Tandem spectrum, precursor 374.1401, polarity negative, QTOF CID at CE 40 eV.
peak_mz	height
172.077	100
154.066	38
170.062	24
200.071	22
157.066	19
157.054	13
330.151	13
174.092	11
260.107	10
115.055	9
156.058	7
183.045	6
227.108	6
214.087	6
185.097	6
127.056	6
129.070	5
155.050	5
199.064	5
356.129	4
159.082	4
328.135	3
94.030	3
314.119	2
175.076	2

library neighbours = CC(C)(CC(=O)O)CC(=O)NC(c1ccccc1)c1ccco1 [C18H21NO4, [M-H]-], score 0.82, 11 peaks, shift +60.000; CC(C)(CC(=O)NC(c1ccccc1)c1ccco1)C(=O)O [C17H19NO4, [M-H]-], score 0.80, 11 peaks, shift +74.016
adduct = [M-H]-
candidate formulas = C15H23ClFN5O3 (+0.1 ppm), C23H21NO4 (+0.8 ppm), C24H17N5 (-2.7 ppm), C16H26FN3O2S2 (+6.2 ppm), C19H17N7O2 (+8.0 ppm); 89 CHNOPSFCl formulas within 10 ppm
formula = C23H21NO4
smiles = O=C(CC1(C(=O)O)Cc2ccccc2C1)NC(c1ccccc1)c1ccco1
